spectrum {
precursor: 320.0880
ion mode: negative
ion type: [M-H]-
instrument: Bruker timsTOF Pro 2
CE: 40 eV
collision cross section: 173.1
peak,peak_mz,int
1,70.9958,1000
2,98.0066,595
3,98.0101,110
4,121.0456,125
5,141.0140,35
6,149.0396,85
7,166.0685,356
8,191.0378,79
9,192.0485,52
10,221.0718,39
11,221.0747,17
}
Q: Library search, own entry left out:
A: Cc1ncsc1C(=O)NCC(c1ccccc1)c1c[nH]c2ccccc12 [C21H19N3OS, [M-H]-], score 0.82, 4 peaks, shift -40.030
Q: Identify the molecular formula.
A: C15H16FN3O2S
Q: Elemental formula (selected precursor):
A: C15H15FN3O2S-
Q: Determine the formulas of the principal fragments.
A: 166.0685 C9H9FNO-, 121.0456 C8H6F-, 98.0066 C4H4NS-
Q: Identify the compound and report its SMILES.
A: c1(F)ccc(CC(CNC(=O)c2scnc2C)C(N)=O)cc1
Q: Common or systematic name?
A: 2-[(4-fluorophenyl)methyl]-3-[(4-methyl-1,3-thiazol-5-yl)formamido]propanamide
